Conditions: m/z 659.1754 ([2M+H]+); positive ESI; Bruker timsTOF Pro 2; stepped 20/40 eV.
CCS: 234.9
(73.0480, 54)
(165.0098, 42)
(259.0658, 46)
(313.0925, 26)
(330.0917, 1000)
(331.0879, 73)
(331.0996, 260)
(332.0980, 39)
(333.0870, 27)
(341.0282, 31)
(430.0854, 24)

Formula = C16H15N3O3S
Smiles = CCOC(=O)c1ccc(NCc2cc(=O)n3ccsc3n2)cc1
